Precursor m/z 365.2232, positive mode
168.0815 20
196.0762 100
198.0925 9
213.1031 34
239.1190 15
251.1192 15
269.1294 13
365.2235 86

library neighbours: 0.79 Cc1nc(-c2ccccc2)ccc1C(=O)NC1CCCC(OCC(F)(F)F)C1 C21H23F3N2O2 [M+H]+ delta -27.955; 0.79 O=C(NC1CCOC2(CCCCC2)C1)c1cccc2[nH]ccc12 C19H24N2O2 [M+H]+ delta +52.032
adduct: [M+H]+
candidate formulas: C14H30FN6O2P (+2.0 ppm), C23H28N2O2 (+2.3 ppm), C19H34ClFO3 (-5.8 ppm), C16H33FN4S2 (+7.8 ppm); 33 CHNOPSFCl formulas within 10 ppm
formula: C23H28N2O2
groups: amide, benzene ring, pyridine
name: 2-methyl-N-{1-oxaspiro[5.5]undecan-4-yl}-6-phenylpyridine-3-carboxamide
smiles: Cc1nc(-c2ccccc2)ccc1C(=O)NC1CCOC2(CCCCC2)C1
instrument: Bruker timsTOF Pro 2
collision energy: 40 eV
ccs: 203.9
